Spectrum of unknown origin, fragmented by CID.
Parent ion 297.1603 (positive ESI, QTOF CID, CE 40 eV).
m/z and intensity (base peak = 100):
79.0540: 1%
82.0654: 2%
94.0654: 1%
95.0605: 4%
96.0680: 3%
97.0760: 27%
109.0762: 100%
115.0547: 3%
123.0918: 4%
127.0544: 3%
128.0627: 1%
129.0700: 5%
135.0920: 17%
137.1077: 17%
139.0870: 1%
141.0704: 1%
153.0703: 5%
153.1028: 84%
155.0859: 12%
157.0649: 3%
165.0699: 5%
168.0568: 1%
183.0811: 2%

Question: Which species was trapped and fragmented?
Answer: [M+H]+
Question: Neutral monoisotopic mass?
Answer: 296.1525
Question: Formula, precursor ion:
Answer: C18H21N2O2+
Question: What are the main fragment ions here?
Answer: 153.1028 C8H13N2O+; 137.1077 C8H13N2+; 135.0920 C8H11N2+; 109.0762 C6H9N2+; 97.0760 C5H9N2+
Question: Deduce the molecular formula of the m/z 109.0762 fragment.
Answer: C6H9N2+
Question: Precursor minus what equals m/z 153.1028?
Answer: C10H8O
Question: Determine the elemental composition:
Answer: C18H20N2O2
Question: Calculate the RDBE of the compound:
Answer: 10
Question: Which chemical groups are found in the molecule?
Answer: alcohol, benzene ring, pyrazole
Question: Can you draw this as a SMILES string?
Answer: c1ccc2cccc(OCC(O)Cn3nc(C)cc3C)c2c1
Question: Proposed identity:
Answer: 1-(3,5-dimethyl-1H-pyrazol-1-yl)-3-(naphthalen-1-yloxy)propan-2-ol
